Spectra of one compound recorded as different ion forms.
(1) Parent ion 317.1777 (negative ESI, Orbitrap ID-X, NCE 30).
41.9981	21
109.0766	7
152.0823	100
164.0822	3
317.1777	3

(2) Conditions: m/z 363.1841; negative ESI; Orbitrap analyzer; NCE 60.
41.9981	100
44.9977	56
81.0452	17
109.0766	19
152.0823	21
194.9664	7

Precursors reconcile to 318.1850 from 317.1777 as [M-H]-, 318.1859 from 363.1841 as [M+HCOO]-.
{"formula": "C17H23FN4O", "fragments": "from the [M-H]- precursor, 152.0823 C7H10N3O-, 109.0766 C6H9N2-, 41.9981 CNO-", "smiles": "CCCc1cc(C(=O)NCC(c2cccc(F)c2)N(C)C)n[nH]1", "name": "N-[2-(dimethylamino)-2-(3-fluorophenyl)ethyl]-3-propyl-1H-pyrazole-5-carboxamide"}
